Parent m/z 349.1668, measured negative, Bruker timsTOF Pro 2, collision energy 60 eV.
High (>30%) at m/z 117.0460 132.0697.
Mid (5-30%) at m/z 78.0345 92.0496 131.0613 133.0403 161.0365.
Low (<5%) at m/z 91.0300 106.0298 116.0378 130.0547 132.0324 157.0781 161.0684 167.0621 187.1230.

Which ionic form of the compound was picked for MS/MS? [M-H]-
Proposed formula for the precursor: C20H21N4O2-
Identify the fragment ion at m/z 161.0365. C8H5N2O2-
Lost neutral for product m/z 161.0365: C12H16N2
Elemental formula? C20H22N4O2
Sum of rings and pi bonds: 12
Functional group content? amide, aniline nitrogen, benzene ring, pyridine
Inferred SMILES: O=C(NCC(=O)N1CCN(CC2CC2)c2ccccc21)c1cccnc1
What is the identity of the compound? N-{2-[4-(cyclopropylmethyl)-1,2,3,4-tetrahydroquinoxalin-1-yl]-2-oxoethyl}pyridine-3-carboxamide
